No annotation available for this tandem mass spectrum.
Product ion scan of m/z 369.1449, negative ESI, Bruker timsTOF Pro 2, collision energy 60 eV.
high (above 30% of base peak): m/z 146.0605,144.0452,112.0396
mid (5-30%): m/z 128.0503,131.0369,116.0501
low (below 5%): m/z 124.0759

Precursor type [M-H]-; M(neutral) = 369.1449 + 1.0073 = 370.1522 Da.
Elemental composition C20H22N2O5 (-1.9 ppm, RDBE 11), picked from 89 formulas within 10 ppm.
Product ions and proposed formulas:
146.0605 C9H8NO-, loss of C11H13NO4
144.0452 C9H6NO-, loss of C11H15NO4
128.0503 C9H6N-, loss of C11H15NO5
124.0759 C7H10NO-, loss of C13H11NO4
116.0501 C8H6N-, loss of C12H15NO5
112.0396 C5H6NO2-, loss of C15H15NO3
Here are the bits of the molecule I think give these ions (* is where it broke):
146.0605 *N1C(=O)CCc2ccccc21
144.0452 *N1C(=O)CCc2ccccc21
124.0759 *c1cc(CN(*)C)oc1C
So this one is 2-methyl-5-{[N-methyl-3-(2-oxo-1,2,3,4-tetrahydroquinolin-1-yl)propanamido]methyl}furan-3-carboxylic acid, C20H22N2O5, with SMILES C1CC(=O)N(CCC(=O)N(C)Cc2cc(C(=O)O)c(C)o2)c2ccccc21.
